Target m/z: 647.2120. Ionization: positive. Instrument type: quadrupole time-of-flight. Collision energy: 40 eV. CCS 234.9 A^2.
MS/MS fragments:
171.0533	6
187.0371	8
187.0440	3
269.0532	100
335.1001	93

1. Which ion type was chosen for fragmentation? [2M+Na]+
2. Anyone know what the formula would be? C17H16N2O4
3. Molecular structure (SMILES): Cc1nc2cc(NC(=O)C3C4C=CC(C4)C3C(=O)O)ccc2o1
4. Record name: 3-[(2-methyl-1,3-benzoxazol-5-yl)carbamoyl]bicyclo[2.2.1]hept-5-ene-2-carboxylic acid
